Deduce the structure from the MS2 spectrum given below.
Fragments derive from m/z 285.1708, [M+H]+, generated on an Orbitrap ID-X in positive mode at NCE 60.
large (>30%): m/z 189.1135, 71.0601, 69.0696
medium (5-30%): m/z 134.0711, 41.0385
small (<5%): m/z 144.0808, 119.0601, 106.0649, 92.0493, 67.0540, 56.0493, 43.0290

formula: C16H20N4O
smiles: CCc1nc(-c2ccccc2NC(=O)C2CCCC2)n[nH]1
